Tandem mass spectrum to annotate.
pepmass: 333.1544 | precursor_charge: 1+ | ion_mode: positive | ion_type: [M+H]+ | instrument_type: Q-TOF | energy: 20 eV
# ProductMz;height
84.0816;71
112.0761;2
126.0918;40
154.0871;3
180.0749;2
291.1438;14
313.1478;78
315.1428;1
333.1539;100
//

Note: [M+H]+ assumed; M = 333.1544 - 1.0073 = 332.1471 Da.
48 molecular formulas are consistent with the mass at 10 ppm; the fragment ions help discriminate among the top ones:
C11H20F4N4O3 -0.1 ppm, 100%
C12H24F3N2O3P -1.6 ppm, 100%
C15H23F2N2O2P +1.8 ppm, 100%
C14H19F3N4O2 +3.4 ppm, 100%
C13H21FN4O5 -7.4 ppm, 100%
The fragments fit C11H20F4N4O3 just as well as C14H19F3N4O2, but the true formula is C14H19F3N4O2 (+3.4 ppm, RDBE 6).
Annotated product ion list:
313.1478 C14H19F2N4O2+, loss of hydrogen fluoride (FH)
291.1438 C12H18F3N4O+, loss of ketene (C2H2O)
154.0871 C8H12NO2+, loss of C6H8F3N3
126.0918 C7H12NO+, loss of C7H8F3N3O
84.0816 C5H10N+, loss of C9H10F3N3O2
Annotation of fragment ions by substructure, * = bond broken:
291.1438 *N1CCC(C)(C(=O)Nc2c(C)c(C(F)(F)F)nn2C)C1
154.0871 *C(=O)C1(C)CCN(C(C)=O)C1
126.0918 *C1(C)CCN(C(C)=O)C1
84.0816 *N1CCC(*)(C)C1
The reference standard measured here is 1-acetyl-N-[1,4-dimethyl-3-(trifluoromethyl)-1H-pyrazol-5-yl]-3-methylpyrrolidine-3-carboxamide, C14H19F3N4O2, c1(C)c(C(F)(F)F)nn(C)c1NC(=O)C1(C)CCN(C(C)=O)C1.
